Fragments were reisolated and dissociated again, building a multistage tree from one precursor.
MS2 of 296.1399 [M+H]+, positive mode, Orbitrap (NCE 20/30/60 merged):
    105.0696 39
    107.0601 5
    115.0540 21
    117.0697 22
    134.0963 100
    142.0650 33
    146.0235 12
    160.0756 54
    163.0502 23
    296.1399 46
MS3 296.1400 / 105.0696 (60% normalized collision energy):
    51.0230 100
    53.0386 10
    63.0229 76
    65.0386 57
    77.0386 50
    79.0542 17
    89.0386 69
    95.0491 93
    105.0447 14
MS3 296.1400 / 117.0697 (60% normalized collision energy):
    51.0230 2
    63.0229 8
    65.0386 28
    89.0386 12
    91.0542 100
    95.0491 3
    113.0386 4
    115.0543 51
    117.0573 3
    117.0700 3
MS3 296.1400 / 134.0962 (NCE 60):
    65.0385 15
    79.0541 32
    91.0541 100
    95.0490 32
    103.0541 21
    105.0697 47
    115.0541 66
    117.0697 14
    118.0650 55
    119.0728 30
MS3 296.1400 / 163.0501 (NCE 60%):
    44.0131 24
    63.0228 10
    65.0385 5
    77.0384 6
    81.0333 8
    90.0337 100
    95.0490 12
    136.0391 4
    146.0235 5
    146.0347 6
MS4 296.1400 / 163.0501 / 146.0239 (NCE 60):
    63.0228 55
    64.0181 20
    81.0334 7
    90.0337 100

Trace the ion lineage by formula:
C17H18N3O2+, minus C9H9N3O2 gives C8H9+
C17H18N3O2+, minus C8H9N3O2 gives C9H9+
C17H18N3O2+, minus C8H6N2O2 gives C9H12N+
C17H18N3O2+, minus C9H11N gives C8H7N2O2+, minus H3N gives C8H4NO2+
Formula: C17H17N3O2
Smiles: NC(=O)c1ccc(NC(=O)N2CCc3ccccc3C2)cc1
